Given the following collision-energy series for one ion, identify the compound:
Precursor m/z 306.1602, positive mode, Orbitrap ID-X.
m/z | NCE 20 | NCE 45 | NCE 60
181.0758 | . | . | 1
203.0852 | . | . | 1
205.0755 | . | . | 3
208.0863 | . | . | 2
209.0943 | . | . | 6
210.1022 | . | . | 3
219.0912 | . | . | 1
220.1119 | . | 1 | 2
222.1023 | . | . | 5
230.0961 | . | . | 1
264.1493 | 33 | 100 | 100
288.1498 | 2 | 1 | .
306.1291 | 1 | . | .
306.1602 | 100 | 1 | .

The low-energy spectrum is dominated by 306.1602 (C19H20N3O+), the high-energy spectrum by 264.1493 (C17H18N3+).
In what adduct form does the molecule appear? [M+H]+. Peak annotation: 264.1493 C17H18N3+. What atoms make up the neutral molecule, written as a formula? C19H19N3O. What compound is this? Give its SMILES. C1CCCCc2nc(NC(C)=O)c(C#N)c(-c3ccccc3)c21.
